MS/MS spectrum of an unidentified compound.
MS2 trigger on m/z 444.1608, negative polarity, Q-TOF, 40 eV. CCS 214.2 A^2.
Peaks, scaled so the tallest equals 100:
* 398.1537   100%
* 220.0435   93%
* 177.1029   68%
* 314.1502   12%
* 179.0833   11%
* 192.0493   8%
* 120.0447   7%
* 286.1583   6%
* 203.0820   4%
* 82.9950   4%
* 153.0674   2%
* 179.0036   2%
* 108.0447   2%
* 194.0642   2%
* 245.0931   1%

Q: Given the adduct [M+HCOO]-, what is the neutral mass? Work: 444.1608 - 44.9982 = 399.1626 Da.
Of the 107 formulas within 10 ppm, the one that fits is C21H25N3O3S (+2.3 ppm, RDBE 11).
Which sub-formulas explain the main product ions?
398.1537 C21H24N3O3S-, loss of formic acid from the adduct (CH2O2)
314.1502 C17H20N3O3-, loss of C5H6O2S
220.0435 C11H10NO2S-, loss of C11H16N2O3
203.0820 C11H11N2O2-, loss of C11H15NO3S
192.0493 C10H10NOS-, loss of C12H16N2O4
179.0833 C9H11N2O2-, loss of C13H15NO3S
177.1029 C10H13N2O-, loss of C12H13NO4S
120.0447 C7H6NO-, loss of C15H20N2O4S
82.9950 C4H3S-, loss of C18H23N3O5
Identified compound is 3-{4-[1-(thiophene-2-carbonyl)piperidine-2-carbonyl]piperazin-1-yl}phenol; C21H25N3O3S; O=C(C1CCCCN1C(=O)c1cccs1)N1CCN(c2cccc(O)c2)CC1
